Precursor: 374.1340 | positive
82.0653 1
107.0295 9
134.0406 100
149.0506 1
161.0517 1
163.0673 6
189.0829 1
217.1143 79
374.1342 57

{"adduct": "[M+H]+", "candidate_formulas": "C13H28ClN3O3S2 (+1.8 ppm), C19H20FN3O2S (+1.9 ppm), C22H19N3OS (+4.9 ppm), C15H29Cl2NO3S (+5.9 ppm), C13H20ClF4N5O (-6.8 ppm); 104 CHNOPSFCl formulas within 10 ppm", "formula": "C19H20FN3O2S", "fragments": "217.1143 C13H14FN2+; 163.0673 C9H8FN2+; 134.0406 C8H5FN+; 107.0295 C7H4F+", "smiles": "N#Cc1ccc(F)c(CN2CCC(NS(=O)(=O)c3ccccc3)CC2)c1", "name": "N-{1-[(5-cyano-2-fluorophenyl)methyl]piperidin-4-yl}benzenesulfonamide", "instrument": "Bruker timsTOF Pro 2", "collision_energy": "20/40/60 eV combined", "ccs": "185.0"}
